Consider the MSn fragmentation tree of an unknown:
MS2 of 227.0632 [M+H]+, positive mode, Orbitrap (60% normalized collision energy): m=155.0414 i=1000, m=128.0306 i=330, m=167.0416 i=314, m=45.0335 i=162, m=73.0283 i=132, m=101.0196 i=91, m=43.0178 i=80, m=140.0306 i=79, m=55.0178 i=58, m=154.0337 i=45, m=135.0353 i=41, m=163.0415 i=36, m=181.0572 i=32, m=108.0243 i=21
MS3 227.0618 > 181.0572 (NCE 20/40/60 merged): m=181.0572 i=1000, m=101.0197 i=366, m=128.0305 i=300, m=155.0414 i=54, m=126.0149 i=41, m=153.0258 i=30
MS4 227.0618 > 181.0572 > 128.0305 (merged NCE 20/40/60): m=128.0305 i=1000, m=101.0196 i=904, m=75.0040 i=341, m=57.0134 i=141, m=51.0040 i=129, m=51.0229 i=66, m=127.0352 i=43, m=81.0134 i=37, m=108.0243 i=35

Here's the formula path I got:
C10H9F2N2O2+ -(CH2O2)-> C9H7F2N2+ -(C3H3N)-> C6H4F2N+
{"formula": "C10H8F2N2O2", "smiles": "O=C(O)CCn1cnc2cc(F)c(F)cc21"}
